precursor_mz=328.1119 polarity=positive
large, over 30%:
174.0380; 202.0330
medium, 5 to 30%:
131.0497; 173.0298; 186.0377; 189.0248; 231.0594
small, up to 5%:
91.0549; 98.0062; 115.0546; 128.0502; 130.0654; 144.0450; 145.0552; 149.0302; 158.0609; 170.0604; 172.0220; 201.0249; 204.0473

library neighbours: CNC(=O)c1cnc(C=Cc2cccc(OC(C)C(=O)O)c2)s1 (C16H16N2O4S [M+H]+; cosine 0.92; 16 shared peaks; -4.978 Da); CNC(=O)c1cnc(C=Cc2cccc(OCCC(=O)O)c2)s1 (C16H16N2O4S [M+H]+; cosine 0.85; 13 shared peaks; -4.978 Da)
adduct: [M+H]+
neutral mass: 327.1041
formula: C17H17N3O2S
precursor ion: C17H18N3O2S+
diagnostic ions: 91.0549 = benzyl/tropylium
groups: amide; nitrile; benzene ring; thiazole
smiles: CNC(=O)c1cnc(C=Cc2cccc(OCCCC#N)c2)s1
name: 2-{2-[3-(3-cyanopropoxy)phenyl]ethenyl}-N-methyl-1,3-thiazole-5-carboxamide
instrument: Bruker timsTOF Pro 2
collision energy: 60 eV
ccs: 178.4
